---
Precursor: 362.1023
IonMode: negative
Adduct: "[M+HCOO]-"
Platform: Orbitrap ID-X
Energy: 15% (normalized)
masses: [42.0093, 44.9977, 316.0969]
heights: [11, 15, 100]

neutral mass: 317.1043
candidate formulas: C11H21ClFNO6 (-0.1 ppm), C15H16ClN5O (-0.8 ppm), C11H22F2NO3PS (+4.7 ppm); 27 CHNOPSFCl formulas within 5 ppm
formula: C15H16ClN5O
smiles: Clc1ccccc1-c1ccc(CNc2nnnn2CCC)o1
